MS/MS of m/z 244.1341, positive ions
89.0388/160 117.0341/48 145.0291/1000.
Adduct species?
[M+H]+
Which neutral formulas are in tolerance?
C6H19FN5O2P (+3.2 ppm), C15H17NO2 (+3.7 ppm), C10H17F4NO (+9.0 ppm); 9 CHNOPSFCl formulas within 10 ppm
What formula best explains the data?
C15H17NO2
Main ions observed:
145.0291 C9H5O2+, 117.0341 C8H5O+, 89.0388 C7H5+
Top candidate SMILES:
CC(C)C1CC1NC(=O)c1coc2ccccc12
Instrument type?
Bruker timsTOF Pro 2
Energy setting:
40 eV
